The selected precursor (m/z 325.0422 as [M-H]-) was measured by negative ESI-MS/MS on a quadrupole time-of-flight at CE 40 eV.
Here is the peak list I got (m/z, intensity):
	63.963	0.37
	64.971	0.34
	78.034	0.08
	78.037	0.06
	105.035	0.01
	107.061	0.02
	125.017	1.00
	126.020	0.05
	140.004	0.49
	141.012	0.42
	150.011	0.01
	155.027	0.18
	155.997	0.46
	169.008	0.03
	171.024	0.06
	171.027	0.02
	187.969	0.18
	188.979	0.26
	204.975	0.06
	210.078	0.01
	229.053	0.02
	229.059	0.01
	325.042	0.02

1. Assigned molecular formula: C14H15ClN2O3S
2. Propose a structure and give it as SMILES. c1(C)cc(OC)c(S(=O)(=O)NCc2ccncc2)cc1Cl
